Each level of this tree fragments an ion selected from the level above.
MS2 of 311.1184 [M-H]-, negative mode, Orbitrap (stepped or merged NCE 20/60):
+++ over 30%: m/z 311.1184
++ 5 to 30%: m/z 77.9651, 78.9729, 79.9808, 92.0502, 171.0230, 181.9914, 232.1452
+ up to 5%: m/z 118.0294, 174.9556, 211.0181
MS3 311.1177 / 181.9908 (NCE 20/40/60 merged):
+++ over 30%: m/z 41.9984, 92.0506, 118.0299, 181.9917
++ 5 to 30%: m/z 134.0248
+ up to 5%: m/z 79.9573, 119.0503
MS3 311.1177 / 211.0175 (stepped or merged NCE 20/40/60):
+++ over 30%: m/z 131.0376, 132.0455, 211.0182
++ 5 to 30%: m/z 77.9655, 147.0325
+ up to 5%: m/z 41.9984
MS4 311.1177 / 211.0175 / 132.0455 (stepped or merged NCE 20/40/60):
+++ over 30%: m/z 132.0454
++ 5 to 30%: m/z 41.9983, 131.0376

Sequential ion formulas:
C13H19N4O3S-, minus C6H15N3 gives C7H4NO3S-
C13H19N4O3S-, minus C5H12N2 gives C8H7N2O3S-, minus HNO2S gives C8H6NO-
formula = C13H20N4O3S
smiles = C1CN(C)CCN1CC(=O)Nc1ccc(S(N)(=O)=O)cc1
